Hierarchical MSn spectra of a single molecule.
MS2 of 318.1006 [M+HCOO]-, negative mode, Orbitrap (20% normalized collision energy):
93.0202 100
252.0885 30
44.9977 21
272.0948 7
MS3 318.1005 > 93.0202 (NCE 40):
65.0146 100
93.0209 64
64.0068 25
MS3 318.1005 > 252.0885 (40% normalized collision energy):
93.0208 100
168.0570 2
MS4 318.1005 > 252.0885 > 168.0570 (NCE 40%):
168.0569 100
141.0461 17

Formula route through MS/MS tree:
C14H13FN5O3- -(C11H12FNO3)-> C3HN4-
C14H13FN5O3- -(CH3FO2)-> C13H10N5O-
{"formula": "C13H12FN5O", "smiles": "CN(Cc1ccccc1F)C(=O)Cn1cnc(C#N)n1"}
